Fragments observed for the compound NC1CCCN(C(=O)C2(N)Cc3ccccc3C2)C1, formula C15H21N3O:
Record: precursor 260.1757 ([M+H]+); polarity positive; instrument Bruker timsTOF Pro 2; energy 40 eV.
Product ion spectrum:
84.081 = 527; 101.107 = 23; 115.054 = 130; 117.057 = 109; 132.081 = 1000; 143.050 = 57
CCS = 166.3
